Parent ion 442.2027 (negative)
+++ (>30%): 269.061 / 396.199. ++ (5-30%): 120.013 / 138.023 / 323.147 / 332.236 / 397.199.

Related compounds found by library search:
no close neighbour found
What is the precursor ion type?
[M+HCOO]-
State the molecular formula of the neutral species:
C19H31N3O4S
Mass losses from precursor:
CH2O2 (formic acid from the adduct) to 396.199
Ring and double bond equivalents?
6
What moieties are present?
alcohol, sulfonamide, urea, benzene ring, piperidine
Structure, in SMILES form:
CCC1CCC(C)N(C(=O)NCc2ccccc2S(=O)(=O)N(C)CCO)C1
MS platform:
Bruker timsTOF Pro 2
Energy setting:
20 eV
Collision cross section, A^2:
201.9
